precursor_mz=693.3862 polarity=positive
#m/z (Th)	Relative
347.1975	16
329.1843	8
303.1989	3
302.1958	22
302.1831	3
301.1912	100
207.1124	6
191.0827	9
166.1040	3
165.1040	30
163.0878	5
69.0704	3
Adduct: [2M+H]+
Neutral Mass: 346.1893
Formula: C19H26N2O4
Groups: carboxylic acid; amide; benzene ring
Smiles: CC(=O)N(C)c1ccc(NC(=O)CC2(C(=O)O)CCCCCC2)cc1
Name: 1-({[4-(N-methylacetamido)phenyl]carbamoyl}methyl)cycloheptane-1-carboxylic acid
Instrument: Bruker timsTOF Pro 2
Collision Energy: 60 eV
Ccs: 270.9
